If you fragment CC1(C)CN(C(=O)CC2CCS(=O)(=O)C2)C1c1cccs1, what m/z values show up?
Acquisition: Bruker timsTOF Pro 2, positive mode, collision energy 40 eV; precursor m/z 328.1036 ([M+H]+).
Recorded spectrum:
Major | 133.032 [C5H9O2S+],161.027 [C6H9O3S+]
Moderate | 97.011 [C5H5S+],111.027,139.058 [C8H11S+],151.058 [C9H11S+]
Minor | 67.055 [C5H7+],69.070 [C5H9+],117.071
CCS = 172.6
